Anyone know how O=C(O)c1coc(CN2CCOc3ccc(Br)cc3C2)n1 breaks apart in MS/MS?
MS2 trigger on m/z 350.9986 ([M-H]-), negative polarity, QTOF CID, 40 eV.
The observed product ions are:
MZ,Relative
78.9189,517
81.0454,20
82.0303,505
94.0282,51
96.0464,26
97.0407,999
123.0565,898
170.9448,76
183.9523,44
184.9621,145
224.9550,20
248.9800,20
Collision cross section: 182.6
